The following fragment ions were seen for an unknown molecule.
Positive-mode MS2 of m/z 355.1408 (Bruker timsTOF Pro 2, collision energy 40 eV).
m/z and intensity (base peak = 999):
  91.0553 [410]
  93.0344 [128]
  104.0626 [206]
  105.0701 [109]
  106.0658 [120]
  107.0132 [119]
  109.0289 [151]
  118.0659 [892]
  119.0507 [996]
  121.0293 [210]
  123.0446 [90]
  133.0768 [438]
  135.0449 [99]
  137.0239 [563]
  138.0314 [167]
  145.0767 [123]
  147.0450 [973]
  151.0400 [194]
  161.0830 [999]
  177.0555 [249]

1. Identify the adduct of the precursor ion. [M+H]+
2. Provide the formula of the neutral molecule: C18H18N4O4
3. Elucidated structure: Cc1ccc(-c2nnn(CC(O)COc3ccc4c(c3)OCO4)n2)cc1
